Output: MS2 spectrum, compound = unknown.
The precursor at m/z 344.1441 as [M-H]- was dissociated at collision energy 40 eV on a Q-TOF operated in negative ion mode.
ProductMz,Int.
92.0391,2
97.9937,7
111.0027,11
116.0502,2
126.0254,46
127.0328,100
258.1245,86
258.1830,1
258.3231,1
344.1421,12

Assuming [M-H]-, subtracting the adduct gives 344.1441 + 1.0073 = 345.1514 Da for the neutral.
Of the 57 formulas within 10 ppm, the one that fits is C18H23N3O2S (+0.8 ppm, RDBE 9).
Explaining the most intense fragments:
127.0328 C5H7N2S-, loss of C13H15NO2
126.0254 C5H6N2S-, loss of C13H16NO2
111.0027 C4H3N2S-, loss of C14H19NO2
97.9937 C3H2N2S-, loss of C15H20NO2
Match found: C18H23N3O2S / CCc1cnc(NC(=O)C(c2ccccc2)N2CCC(O)CC2)s1
